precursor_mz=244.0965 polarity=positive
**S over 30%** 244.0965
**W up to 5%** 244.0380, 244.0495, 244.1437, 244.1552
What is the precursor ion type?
[M+H]+
MolecularFormula:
C14H13NO3
MS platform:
Orbitrap ID-X
CE:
NCE 20
